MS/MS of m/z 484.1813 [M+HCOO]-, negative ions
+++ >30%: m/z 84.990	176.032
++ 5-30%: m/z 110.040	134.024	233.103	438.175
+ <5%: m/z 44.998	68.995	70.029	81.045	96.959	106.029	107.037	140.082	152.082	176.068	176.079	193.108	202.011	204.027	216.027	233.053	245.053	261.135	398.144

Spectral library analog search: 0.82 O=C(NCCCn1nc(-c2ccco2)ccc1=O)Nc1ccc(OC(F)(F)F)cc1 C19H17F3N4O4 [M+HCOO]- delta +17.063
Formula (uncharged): C20H24F3N5O3
Any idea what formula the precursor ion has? C21H25F3N5O5-
Fragment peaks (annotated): 438.175 C20H23F3N5O3-; 233.103 C11H13N4O2-; 84.990 CF3O-
Neutral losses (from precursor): CH2O2 (formic acid from the adduct) to 438.175
Any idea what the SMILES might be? Cn1nc(C2CCN(CC(=O)Nc3ccc(OC(F)(F)F)cc3)CC2)n(C2CC2)c1=O
MS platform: Orbitrap ID-X
Collision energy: NCE 60
